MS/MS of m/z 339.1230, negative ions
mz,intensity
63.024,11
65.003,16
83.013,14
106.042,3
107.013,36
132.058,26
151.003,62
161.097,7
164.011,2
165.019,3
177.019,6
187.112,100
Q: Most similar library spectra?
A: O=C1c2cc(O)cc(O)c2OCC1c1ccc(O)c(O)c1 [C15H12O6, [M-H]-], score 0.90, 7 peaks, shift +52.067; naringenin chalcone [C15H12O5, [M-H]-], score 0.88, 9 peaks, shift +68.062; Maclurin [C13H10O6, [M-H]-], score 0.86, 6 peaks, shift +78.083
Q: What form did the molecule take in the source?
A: [M-H]-
Q: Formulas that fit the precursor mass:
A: C8H20F4N6O2S (-0.5 ppm), C13H22F6OS (+2.1 ppm), C13H17FN6O4 (+2.2 ppm), C20H20O5 (-2.3 ppm), C10H21ClF4N4O2 (+4.0 ppm); 32 CHNOPSFCl formulas within 5 ppm
Q: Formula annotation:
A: C20H20O5
Q: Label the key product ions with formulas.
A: 187.112 C13H15O-; 151.003 C7H3O4-; 132.058 C9H8O-; 107.013 C6H3O2-; 63.024 C5H3-
Q: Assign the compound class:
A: Phenylpropanoids and polyketides > Flavonoids > Flavans
Q: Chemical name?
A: Licoflavanone
Q: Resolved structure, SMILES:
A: CC(C)=CCc1cc(C2CC(=O)c3c(O)cc(O)cc3O2)ccc1O
Q: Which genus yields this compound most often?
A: Glycyrrhiza
Q: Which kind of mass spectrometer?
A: Orbitrap ID-X
Q: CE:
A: NCE 45%
